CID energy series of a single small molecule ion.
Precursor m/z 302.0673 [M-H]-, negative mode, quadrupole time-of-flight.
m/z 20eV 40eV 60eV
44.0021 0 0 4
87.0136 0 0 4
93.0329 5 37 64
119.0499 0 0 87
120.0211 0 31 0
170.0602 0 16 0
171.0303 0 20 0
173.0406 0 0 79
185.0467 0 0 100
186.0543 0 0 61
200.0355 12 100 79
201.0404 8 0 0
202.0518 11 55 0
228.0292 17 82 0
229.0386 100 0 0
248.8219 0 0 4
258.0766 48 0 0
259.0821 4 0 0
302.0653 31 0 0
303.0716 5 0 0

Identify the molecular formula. C15H13NO6. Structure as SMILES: c1c(C(=O)NCc2cc(C(=O)O)c(C)o2)ccc2c1OCO2. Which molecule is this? 5-{[(1,3-dioxaindan-5-yl)formamido]methyl}-2-methylfuran-3-carboxylic acid.
